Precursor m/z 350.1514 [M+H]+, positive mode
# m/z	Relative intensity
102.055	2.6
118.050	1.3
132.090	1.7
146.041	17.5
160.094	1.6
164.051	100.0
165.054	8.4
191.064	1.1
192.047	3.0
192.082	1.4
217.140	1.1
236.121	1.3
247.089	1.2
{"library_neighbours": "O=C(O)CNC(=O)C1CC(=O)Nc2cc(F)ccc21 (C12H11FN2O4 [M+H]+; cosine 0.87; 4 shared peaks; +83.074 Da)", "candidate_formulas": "C17H20FN3O4 (+1.0 ppm), C15H22F3N3OS (+1.6 ppm), C15H25F2N3S2 (-4.8 ppm), C10H23N9OS2 (-7.4 ppm), C17H21ClFN5 (-8.1 ppm); 60 CHNOPSFCl formulas within 10 ppm", "formula": "C17H20FN3O4", "fragments": "192.047 C10H7FNO2+, 164.051 C9H7FNO+, 146.041 C9H5FN+", "rdbe": "9", "groups": "amide; lactam; carbamate; benzene ring; aryl fluoride", "name": "1-(7-fluoro-2-oxo-1,2,3,4-tetrahydroquinoline-4-carbonyl)azetidin-3-yl N-(propan-2-yl)carbamate", "smiles": "CC(C)NC(=O)OC1CN(C(=O)C2CC(=O)Nc3cc(F)ccc32)C1", "instrument": "Bruker timsTOF Pro 2", "collision_energy": "40 eV", "ccs": "183.6"}
